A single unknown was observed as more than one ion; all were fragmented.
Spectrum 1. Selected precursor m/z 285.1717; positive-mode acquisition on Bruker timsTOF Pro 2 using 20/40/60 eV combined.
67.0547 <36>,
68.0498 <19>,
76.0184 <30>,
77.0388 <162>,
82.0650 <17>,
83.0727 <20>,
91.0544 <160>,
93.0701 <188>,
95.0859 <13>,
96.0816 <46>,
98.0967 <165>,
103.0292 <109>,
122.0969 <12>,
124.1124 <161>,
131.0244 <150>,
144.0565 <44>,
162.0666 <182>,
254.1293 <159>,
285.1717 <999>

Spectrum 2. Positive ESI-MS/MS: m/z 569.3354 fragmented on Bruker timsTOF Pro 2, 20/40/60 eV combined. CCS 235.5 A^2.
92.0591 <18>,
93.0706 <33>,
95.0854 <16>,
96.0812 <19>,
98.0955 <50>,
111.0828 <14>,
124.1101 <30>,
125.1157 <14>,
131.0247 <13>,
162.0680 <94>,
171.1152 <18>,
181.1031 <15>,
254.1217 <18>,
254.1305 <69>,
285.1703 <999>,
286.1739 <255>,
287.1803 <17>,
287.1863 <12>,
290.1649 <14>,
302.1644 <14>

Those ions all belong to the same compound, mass 284.1644 from 285.1717 as [M+H]+, 284.1641 from 569.3354 as [2M+H]+.
1. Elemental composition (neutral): C16H20N4O
2. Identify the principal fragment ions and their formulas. from the [M+H]+ precursor, 162.0666 C8H8N3O+, 124.1124 C8H14N+, 98.0967 C6H12N+, 93.0701 C7H9+, 77.0388 C6H5+
3. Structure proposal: CN(C(=O)c1cnccc1C#N)C1CC2CCC(C1)N2C
